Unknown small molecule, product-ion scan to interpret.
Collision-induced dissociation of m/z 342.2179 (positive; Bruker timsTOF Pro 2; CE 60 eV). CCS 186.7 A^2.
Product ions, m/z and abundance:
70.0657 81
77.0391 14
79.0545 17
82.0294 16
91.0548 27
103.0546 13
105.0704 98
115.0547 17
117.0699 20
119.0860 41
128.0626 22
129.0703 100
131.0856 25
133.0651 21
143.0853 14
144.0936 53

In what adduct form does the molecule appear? [M+H]+. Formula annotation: C20H27N3O2. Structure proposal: Cc1ccc(C)c(C2CCCN2C(=O)NCc2cc(C(C)C)no2)c1.
